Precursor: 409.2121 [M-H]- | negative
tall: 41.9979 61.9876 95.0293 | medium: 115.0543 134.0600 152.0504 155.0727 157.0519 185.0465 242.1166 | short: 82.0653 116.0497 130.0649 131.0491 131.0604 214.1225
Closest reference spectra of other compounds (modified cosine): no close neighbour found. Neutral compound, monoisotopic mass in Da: 410.2206. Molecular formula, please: C24H30N2O4. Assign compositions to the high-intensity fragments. 134.0600 C8H8NO-, 115.0543 C9H7-, 41.9979 CNO-. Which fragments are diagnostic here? 41.9979 = cyanate. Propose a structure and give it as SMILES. COC(=O)C(CC(C)C)NC(=O)C(Cc1ccccc1)NC(=O)c1ccc(C)cc1. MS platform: Orbitrap ID-X. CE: 60% (normalized).
